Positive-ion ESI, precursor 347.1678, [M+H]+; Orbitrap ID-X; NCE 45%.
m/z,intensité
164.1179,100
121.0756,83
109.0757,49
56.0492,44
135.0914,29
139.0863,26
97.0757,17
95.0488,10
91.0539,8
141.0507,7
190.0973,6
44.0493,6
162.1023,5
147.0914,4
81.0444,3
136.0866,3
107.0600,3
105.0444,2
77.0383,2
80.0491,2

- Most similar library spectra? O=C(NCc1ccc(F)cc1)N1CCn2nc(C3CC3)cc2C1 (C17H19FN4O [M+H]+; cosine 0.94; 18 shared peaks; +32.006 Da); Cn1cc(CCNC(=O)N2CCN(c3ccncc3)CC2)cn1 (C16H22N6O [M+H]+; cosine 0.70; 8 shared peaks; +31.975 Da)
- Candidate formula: C18H20F2N4O
- What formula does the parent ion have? C18H21F2N4O+
- Assign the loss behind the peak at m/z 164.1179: C9H7F2NO
- Hallmark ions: 91.0539 = benzyl/tropylium
- Propose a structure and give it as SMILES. c1c(C2CC2)nn2c1CN(C(=O)NC(c1ccccc1)C(F)F)CC2
